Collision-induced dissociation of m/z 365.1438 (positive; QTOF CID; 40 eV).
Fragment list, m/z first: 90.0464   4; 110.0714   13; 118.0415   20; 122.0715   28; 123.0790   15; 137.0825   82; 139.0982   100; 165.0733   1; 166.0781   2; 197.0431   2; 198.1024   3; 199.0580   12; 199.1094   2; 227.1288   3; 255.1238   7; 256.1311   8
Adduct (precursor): [M+H]+
Neutral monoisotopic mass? 364.1358
Neutral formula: C20H20N4OS
Molecular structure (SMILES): O=C(NCc1nnc2n1CCC2)C(Sc1ccccc1)c1ccccc1
Q: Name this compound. 2-phenyl-2-(phenylsulfanyl)-N-({5H,6H,7H-pyrrolo[2,1-c][1,2,4]triazol-3-yl}methyl)acetamide
